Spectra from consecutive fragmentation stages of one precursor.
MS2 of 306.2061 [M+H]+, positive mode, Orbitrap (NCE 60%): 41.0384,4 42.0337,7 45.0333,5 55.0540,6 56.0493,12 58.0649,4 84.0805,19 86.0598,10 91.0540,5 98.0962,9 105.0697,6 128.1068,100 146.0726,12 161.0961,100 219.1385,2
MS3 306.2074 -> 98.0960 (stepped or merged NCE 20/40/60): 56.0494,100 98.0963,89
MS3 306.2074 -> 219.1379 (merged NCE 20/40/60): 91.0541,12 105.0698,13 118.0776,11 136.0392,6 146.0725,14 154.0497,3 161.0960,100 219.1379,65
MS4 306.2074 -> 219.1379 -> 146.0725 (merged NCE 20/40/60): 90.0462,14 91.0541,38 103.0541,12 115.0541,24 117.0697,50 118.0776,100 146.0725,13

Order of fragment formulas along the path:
C18H28NO3+ -(C12H16O3)-> C6H12N+
C18H28NO3+ -(C4H9NO)-> C14H19O2+ -(C4H9O)-> C10H10O+
{"formula": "C18H27NO3", "smiles": "CC(CN1CCOCC1)OC(=O)c1ccc(C(C)(C)C)cc1"}
